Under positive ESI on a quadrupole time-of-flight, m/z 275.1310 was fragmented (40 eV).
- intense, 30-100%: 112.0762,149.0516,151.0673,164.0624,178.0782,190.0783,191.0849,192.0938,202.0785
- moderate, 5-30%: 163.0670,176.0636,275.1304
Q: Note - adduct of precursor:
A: [M+H]+
Q: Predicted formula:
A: C14H15FN4O
Q: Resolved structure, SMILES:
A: CC1C(=O)N(C)CCN1c1ncnc2c(F)cccc12
Q: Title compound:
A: 4-(8-fluoroquinazolin-4-yl)-1,3-dimethylpiperazin-2-one
